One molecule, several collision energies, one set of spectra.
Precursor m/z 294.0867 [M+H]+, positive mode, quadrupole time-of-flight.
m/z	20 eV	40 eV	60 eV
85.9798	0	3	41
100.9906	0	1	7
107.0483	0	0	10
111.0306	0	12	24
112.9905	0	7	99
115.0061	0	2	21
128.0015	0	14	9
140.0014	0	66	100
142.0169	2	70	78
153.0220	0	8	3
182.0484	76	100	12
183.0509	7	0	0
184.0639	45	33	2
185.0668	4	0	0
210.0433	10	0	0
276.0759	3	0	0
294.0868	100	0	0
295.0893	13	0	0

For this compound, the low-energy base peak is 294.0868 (C11H13ClN7O+) and the high-energy base peak is 140.0014 (C5H3ClN3+).
Question: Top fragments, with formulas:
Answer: 210.0433 C9H9ClN3O+, 184.0639 C8H11ClN3+, 182.0484 C8H9ClN3+, 142.0169 C5H5ClN3+, 140.0014 C5H3ClN3+, 128.0015 C4H3ClN3+, 115.0061 C4H4ClN2+, 112.9905 C4H2ClN2+
Question: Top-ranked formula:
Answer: C11H12ClN7O
Question: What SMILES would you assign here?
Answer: O=C(Nc1nnc[nH]1)c1nc(N2CCCC2)ncc1Cl
